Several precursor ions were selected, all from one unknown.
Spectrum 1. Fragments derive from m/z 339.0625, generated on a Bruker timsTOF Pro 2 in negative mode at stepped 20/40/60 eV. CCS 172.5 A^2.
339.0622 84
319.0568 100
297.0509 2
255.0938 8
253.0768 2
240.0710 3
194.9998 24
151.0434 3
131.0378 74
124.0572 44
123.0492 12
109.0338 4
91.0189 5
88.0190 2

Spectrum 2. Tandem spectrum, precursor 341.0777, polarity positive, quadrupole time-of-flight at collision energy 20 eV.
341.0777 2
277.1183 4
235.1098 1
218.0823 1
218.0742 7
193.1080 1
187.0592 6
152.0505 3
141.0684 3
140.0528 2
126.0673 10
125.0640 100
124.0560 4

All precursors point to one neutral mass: 340.0698 from 339.0625 as [M-H]-; 340.0704 from 341.0777 as [M+H]+.
Best-fit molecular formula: C15H14F2N2O3S
What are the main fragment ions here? from the [M-H]- precursor, 319.0568 C15H12FN2O3S-; 131.0378 C8H5NO-; 124.0572 C7H7FN-
What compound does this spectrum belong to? N-{2-fluoro-5-[(4-fluoro-3-methylphenyl)sulfamoyl]phenyl}acetamide
In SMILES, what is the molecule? CC(=O)Nc1cc(S(=O)(=O)Nc2ccc(F)c(C)c2)ccc1F
